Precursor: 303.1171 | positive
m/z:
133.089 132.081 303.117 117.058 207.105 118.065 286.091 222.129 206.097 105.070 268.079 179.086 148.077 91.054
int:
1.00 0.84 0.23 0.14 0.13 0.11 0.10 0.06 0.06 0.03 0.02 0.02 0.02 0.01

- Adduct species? [M+H]+
- State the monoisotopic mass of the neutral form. 302.1089
- Elemental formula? C16H18N2O2S
- Mass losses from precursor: H3N (ammonia) to 286.091
- Substructures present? aniline nitrogen, sulfonamide, benzene ring
- Which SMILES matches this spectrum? Cc1cccc2c1N(Cc1ccccc1S(N)(=O)=O)CC2
- Which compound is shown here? 2-[(7-methyl-2,3-dihydro-1H-indol-1-yl)methyl]benzene-1-sulfonamide
- MS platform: Bruker timsTOF Pro 2
- CE: 20/40/60 eV combined
- CCS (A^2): 161.9
